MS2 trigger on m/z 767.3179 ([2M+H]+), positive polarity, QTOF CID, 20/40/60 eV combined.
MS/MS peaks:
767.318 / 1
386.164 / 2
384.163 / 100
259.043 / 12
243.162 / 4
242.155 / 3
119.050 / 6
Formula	C22H25NO3S
Smiles	O=C(c1cccc(CS(=O)(=O)c2ccccc2)c1)N1CCCC1C1CCC1
Name	1-{3-[(benzenesulfonyl)methyl]benzoyl}-2-cyclobutylpyrrolidine
